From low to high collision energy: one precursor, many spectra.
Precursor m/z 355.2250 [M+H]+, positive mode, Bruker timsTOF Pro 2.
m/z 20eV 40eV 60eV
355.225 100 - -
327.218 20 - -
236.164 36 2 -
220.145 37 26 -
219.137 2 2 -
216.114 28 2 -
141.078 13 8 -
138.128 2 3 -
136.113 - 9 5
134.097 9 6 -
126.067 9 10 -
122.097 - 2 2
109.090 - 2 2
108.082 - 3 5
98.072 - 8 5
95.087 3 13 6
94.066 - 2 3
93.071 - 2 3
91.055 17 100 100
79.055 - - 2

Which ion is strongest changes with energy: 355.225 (C19H27N6O+) at the low end, 91.055 (C7H7+) at the high end.
1. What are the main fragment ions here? 95.087 C7H11+, 91.055 C7H7+
2. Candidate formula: C19H26N6O
3. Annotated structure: O=C(Cn1cnnn1)N1CCN(Cc2ccccc2)C2(CCCCC2)C1
